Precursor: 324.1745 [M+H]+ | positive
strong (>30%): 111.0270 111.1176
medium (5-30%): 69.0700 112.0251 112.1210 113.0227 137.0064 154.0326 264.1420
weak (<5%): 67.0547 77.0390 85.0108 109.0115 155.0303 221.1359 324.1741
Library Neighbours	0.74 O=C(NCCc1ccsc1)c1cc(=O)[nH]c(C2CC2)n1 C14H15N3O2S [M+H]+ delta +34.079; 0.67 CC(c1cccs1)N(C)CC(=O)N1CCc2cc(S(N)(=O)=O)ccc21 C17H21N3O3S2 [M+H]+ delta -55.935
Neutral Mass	323.1667
Candidate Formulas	C16H25N3O2S (+1.5 ppm), C17H26NO3P (+6.8 ppm), C13H27Cl2N5 (+8.9 ppm), C14H24F3N3S (+9.0 ppm), C12H21N9S (+9.8 ppm); 28 CHNOPSFCl formulas within 10 ppm
Formula	C16H25N3O2S
Smiles	CC1CCC(C)(NC(=O)CC(NC(N)=O)c2cccs2)CC1
Instrument	Bruker timsTOF Pro 2
Collision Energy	20/40/60 eV combined
Ccs	181.3
